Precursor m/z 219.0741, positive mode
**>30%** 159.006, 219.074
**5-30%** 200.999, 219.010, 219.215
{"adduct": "[M+Na]+", "formula": "C9H12N2O3", "precursor_ion": "C9H12N2NaO3+", "smiles": "Cn1nc(C(=O)O)cc1C1CCCO1", "instrument": "Orbitrap ID-X", "collision_energy": "NCE 20%"}
